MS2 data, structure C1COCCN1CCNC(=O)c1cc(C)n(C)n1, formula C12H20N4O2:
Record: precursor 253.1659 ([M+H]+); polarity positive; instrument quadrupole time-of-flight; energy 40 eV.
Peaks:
strong [over 30%]: [166.098 123.056 122.072]
medium [5 to 30%]: [114.091]
weak [up to 5%]: [81.045]
CCS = 159.7
